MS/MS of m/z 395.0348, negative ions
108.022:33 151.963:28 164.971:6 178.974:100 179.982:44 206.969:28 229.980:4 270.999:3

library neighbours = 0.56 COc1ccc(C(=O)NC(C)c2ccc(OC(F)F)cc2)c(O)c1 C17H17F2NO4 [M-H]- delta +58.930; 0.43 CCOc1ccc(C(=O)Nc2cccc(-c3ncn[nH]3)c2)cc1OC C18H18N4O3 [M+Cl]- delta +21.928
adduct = [M-H]-
formula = C17H14F2N2O3S2
smiles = COc1ccccc1OCC(=O)Nc1nc2ccc(SC(F)F)cc2s1
instrument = Bruker timsTOF Pro 2
collision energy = 60 eV
ccs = 192.8
